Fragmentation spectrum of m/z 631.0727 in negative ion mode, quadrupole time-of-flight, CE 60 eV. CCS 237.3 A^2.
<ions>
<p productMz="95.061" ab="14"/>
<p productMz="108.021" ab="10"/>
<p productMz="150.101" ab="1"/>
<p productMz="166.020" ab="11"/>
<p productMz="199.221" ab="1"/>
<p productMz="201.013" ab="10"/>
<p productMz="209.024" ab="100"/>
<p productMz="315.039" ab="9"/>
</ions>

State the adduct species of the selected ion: [2M-H]-
Formula: C11H13ClN4O3S
Fragment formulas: 95.061 C5H7N2-
Groups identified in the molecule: amide; sulfone; pyrazole; aryl chloride
Assigned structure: CS(=O)(=O)CCn1ccc(NC(=O)c2cc(Cl)c[nH]2)n1
